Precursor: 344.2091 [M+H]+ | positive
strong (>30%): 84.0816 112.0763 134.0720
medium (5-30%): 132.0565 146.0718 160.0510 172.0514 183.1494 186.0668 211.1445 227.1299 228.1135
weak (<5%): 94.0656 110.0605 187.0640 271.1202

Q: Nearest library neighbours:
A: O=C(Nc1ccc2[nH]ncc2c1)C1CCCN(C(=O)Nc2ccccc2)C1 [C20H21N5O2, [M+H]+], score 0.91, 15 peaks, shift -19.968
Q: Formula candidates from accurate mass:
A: C12H31Cl2N7 (+0.1 ppm), C16H30N3O3P (-1.9 ppm), C17H30ClN3O2 (-2.4 ppm), C18H25N5O2 (+2.9 ppm), C12H30ClN5O4 (+9.3 ppm); 27 CHNOPSFCl formulas within 10 ppm
Q: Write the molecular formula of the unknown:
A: C18H25N5O2
Q: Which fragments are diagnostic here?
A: 84.0816 = tetrahydropyridinium (piperidine type)
Q: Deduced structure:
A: CC(C)CNC(=O)N1CCCC(C(=O)Nc2ccc3c[nH]nc3c2)C1
Q: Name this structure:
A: N3-(2H-indazol-6-yl)-N1-(2-methylpropyl)piperidine-1,3-dicarboxamide
Q: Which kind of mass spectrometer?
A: Bruker timsTOF Pro 2
Q: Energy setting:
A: 40 eV
Q: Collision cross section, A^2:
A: 190.9
